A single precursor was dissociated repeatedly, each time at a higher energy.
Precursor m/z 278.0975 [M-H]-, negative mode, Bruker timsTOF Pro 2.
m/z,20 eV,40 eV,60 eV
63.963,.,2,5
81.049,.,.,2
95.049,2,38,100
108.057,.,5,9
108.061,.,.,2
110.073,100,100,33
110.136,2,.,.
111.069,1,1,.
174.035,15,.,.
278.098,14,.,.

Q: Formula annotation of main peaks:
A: 110.073 C5H8N3-
Q: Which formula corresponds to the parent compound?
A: C13H17N3O2S
Q: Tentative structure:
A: Cc1cc(NS(=O)(=O)CCc2ccccc2)n(C)n1
